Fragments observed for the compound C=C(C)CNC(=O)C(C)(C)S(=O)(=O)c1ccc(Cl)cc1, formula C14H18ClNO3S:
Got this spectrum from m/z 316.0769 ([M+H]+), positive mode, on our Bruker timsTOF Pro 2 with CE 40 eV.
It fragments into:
m/z | abundance % | Ion
:--- | :--- | :---
158.9673 | 100 | C6H4ClOS+
141.1155 | 46 | C8H15NO+
126.0920 | 37 | C7H12NO+
130.9724 | 19 | C5H4ClS+
112.1128 | 12 | C7H14N+
72.0811 | 7 | C4H10N+
140.1074 | 5 | C8H14NO+
153.0471 | 4 | 
125.0161 | 4 | C7H6Cl+
110.9999 | 3 | C6H4Cl+
70.0417 | 3 | C4H6O+
71.0735 | 2 | C4H9N+
